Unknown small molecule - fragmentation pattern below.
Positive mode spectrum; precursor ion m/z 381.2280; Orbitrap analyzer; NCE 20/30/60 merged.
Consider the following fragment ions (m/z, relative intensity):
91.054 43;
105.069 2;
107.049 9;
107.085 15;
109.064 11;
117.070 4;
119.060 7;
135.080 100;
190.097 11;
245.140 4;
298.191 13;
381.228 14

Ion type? [M+H]+. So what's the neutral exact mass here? 380.2212. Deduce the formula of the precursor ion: C22H29N4O2+. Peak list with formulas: 298.191 C18H24N3O+, 135.080 C9H11O+, 109.064 C7H9O+, 107.085 C8H11+, 91.054 C7H7+. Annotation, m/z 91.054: C7H7+. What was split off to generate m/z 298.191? C4H5NO. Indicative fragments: 91.054 = benzyl/tropylium. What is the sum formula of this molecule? C22H28N4O2. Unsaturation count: 11. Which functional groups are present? amide; secondary amine; aniline nitrogen; benzene ring; pyridine; pyrrolidine. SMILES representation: CCOc1ccccc1CNC1CCN(c2ccc(C(=O)NC3CC3)cn2)C1. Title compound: N-CYCLOPROPYL-6-(3-{[(2-ETHOXYPHENYL)METHYL]AMINO}PYRROLIDIN-1-YL)PYRIDINE-3-CARBOXAMIDE.
